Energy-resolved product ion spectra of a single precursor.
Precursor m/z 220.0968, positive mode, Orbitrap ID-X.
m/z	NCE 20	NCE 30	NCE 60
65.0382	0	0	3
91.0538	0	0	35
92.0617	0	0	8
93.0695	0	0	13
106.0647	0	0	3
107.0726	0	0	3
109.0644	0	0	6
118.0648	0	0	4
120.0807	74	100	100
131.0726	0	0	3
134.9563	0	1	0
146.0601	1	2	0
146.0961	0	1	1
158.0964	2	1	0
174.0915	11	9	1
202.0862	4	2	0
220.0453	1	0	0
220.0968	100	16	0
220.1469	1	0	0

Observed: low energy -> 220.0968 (C12H14NO3+) base peak; high energy -> 120.0807 (C8H10N+) base peak.
1. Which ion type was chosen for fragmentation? [M+H]+
2. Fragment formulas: 174.0915 C11H12NO+; 120.0807 C8H10N+; 93.0695 C7H9+; 91.0538 C7H7+
3. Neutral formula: C12H13NO3
4. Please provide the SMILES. Cc1cccc(N2CC(C(=O)O)CC2=O)c1
